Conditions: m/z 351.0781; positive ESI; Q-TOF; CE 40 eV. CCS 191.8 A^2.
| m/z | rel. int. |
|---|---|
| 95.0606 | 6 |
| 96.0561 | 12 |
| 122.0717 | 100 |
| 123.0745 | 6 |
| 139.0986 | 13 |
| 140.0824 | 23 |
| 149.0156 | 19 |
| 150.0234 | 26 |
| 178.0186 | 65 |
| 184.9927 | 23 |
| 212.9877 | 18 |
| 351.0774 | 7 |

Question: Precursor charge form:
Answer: [M+H]+
Question: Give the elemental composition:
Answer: C16H16Cl2N4O
Question: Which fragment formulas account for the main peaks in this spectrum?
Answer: 212.9877 C10H7Cl2O+; 184.9927 C9H7Cl2+; 150.0234 C9H7Cl+; 149.0156 C9H6Cl+; 122.0717 C6H8N3+
Question: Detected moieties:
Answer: amide; benzene ring; aryl chloride
Question: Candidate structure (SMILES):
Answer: O=C(NC1CCc2ncnn2C1)C1CC1c1cc(Cl)cc(Cl)c1
Question: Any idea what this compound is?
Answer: 2-(3,5-dichlorophenyl)-N-{5H,6H,7H,8H-[1,2,4]triazolo[1,5-a]pyridin-6-yl}cyclopropane-1-carboxamide
